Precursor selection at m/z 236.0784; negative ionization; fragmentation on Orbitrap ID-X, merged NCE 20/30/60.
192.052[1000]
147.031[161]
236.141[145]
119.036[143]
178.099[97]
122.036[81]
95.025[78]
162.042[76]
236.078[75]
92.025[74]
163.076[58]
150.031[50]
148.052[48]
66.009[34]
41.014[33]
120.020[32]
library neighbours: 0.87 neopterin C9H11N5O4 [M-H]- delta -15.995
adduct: [M-H]-
neutral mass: 237.0862
formula: C9H11N5O3
smiles: Nc1nc(=O)c2nc(C(O)C(C)O)cnc2[nH]1
name: (1R,2S)-1-(4-hydroxy-2-imino-1H-pteridin-6-yl)propane-1,2-diol
